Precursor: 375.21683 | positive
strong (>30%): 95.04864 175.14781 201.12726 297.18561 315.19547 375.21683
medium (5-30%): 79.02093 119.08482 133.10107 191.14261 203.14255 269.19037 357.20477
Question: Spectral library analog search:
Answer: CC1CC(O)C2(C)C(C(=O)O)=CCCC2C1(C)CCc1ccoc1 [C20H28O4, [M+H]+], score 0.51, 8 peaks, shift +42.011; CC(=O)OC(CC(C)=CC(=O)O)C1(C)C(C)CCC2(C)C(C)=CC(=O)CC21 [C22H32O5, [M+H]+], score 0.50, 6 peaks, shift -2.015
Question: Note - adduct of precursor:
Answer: [M+H-2H2O]+
Question: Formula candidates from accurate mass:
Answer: C22H34O7 (+0.6 ppm), C16H27FN10O2 (+1.1 ppm), C20H40Cl2N2S (+4.3 ppm); 38 CHNOPSFCl formulas within 5 ppm
Question: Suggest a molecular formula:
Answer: C22H34O7
Question: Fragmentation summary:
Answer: 357.20477 C22H29O4+; 315.19547 C20H27O3+; 297.18561 C20H25O2+; 203.14255 C14H19O+; 201.12726 C14H17O+; 191.14261 C13H19O+; 133.10107 C10H13+; 95.04864 C6H7O+
Question: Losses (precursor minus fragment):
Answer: H2O (water) to 357.20477; C2H4O2 (acetic acid) to 315.19547
Question: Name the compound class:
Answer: Lipids and lipid-like molecules / Prenol lipids
Question: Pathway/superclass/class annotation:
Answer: Terpenoids > Diterpenoids > Labdane diterpenoids
Question: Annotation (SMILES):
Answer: C=CC1(C)CC(=O)C2(O)C(C)(O1)C(O)C(OC(C)=O)C1C(C)(C)CCC(O)C12C
Question: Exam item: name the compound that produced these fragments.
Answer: Isoforskolin
Question: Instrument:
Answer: Orbitrap ID-X
Question: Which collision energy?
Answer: 20% (normalized)
